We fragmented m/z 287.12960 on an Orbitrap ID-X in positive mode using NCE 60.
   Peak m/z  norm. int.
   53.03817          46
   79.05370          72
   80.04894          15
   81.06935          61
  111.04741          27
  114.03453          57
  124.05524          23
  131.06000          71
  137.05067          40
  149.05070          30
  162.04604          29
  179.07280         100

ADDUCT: [M+H]+
NEUTRAL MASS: 286.1230
PRECURSOR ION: C15H16FN4O+
FRAGMENTS: 179.07280 C8H8FN4+, 162.04604 C8H5FN3+, 81.06935 C6H9+, 80.04894 C5H6N+, 79.05370 C6H7+, 53.03817 C4H5+
FORMULA: C15H15FN4O
GROUPS: amide; pyridine; pyrazole; aryl fluoride
SMILES: O=C(Nc1ccn(-c2ncccc2F)n1)C1CC12CCC2
NAME: N-[1-(3-fluoropyridin-2-yl)-1H-pyrazol-3-yl]spiro[2.3]hexane-1-carboxamide
